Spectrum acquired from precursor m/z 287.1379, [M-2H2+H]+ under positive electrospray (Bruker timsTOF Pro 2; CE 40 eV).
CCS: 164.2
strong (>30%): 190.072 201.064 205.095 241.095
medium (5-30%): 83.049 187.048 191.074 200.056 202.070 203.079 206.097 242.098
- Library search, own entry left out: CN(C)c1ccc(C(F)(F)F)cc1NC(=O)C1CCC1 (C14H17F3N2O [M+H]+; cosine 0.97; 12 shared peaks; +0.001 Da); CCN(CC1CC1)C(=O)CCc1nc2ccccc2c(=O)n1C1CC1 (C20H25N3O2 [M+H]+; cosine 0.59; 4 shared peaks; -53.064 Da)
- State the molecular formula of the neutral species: C16H22N2O3
- State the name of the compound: N-{4-[2-(azepan-1-yl)-2-oxoethoxy]phenyl}acetamide
- Structure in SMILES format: CC(=O)Nc1ccc(OCC(=O)N2CCCCCC2)cc1
